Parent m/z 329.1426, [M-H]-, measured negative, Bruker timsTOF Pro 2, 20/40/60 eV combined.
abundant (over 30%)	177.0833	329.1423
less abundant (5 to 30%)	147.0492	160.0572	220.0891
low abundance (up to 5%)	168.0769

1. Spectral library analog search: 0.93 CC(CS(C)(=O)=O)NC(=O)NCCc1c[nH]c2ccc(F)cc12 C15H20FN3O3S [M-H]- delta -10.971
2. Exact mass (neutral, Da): 330.1492
3. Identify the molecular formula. C17H19FN4O2
4. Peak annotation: 220.0891 C11H11FN3O-; 177.0833 C10H10FN2-; 147.0492 C9H6FN-
5. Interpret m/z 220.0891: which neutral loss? C6H7NO
6. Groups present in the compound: urea, benzene ring, indole, aryl fluoride
7. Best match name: 3-[(3,5-dimethyl-1,2-oxazol-4-yl)methyl]-1-[2-(6-fluoro-1H-indol-3-yl)ethyl]urea
8. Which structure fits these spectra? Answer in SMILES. Cc1noc(C)c1CNC(=O)NCCc1c[nH]c2cc(F)ccc12
